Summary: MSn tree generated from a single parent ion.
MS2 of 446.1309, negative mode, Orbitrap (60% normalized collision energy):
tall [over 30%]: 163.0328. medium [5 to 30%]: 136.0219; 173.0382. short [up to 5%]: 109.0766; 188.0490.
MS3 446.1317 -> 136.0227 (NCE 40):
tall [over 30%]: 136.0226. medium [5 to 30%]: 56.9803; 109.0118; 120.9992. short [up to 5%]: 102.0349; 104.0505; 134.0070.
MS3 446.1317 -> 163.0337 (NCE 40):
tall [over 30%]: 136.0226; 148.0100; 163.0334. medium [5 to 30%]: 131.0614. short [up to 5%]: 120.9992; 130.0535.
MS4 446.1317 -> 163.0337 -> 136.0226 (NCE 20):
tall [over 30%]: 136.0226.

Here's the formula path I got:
C20H24N5O3S2- -(C13H18N4O3S)-> C7H6NS-
C20H24N5O3S2- -(C12H17N3O3S)-> C8H7N2S- -(CHN)-> C7H6NS-
{"adduct": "[M-H]-", "formula": "C20H25N5O3S2", "smiles": "Cc1ccc2nc(NC(=O)C3CCN(S(=O)(=O)c4cn(C(C)C)cn4)CC3)sc2c1", "name": "N-(6-METHYL-1,3-BENZOTHIAZOL-2-YL)-1-{[1-(PROPAN-2-YL)-1H-IMIDAZOL-4-YL]SULFONYL}PIPERIDINE-4-CARBOXAMIDE"}
